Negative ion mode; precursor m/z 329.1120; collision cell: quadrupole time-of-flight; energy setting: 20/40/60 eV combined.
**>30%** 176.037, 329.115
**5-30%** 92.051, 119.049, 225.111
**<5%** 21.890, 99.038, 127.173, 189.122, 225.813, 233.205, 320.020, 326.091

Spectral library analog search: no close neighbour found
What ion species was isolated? [M-H]-
Candidate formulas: C15H17F3N2O3 (+0.5 ppm), C13H14N8O3 (+1.2 ppm), C11H19N6O4P (-3.8 ppm); 66 CHNOPSFCl formulas within 10 ppm
Which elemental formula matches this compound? C15H17F3N2O3
Assigned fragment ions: 176.037 C9H6NO3-; 119.049 C8H7O-
Give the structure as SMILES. O=C(O)c1cccc(CNC(=O)N2CCCC(C(F)(F)F)C2)c1
Molecule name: 3-({[(3R)-3-(trifluoromethyl)piperidine-1-carbonyl]amino}methyl)benzoic acid
